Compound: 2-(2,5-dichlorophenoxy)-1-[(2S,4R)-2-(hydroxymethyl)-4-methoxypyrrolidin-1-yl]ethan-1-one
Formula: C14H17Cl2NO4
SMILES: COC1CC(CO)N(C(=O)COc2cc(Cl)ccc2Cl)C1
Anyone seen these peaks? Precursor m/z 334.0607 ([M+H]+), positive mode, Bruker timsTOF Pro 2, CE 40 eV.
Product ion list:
strong (>30%): 174.972 [C7H5Cl2O+] 82.066 [C5H8N+] 111.000 [C6H4Cl+] 146.977 [C6H5Cl2+]
medium (5-30%): 100.077 [C5H10NO+] 142.087 [C7H12NO2+] 144.962 [C6H3Cl2+] 84.045 [C4H6NO+] 112.077 [C6H10NO+] 80.050 [C5H6N+] 110.061 [C6H8NO+] 125.085 [C7H11NO+] 144.103 [C7H14NO2+] 132.103 [C6H14NO2+] 82.042 [C5H6O+] 97.089 [C6H11N+]
CCS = 173.7
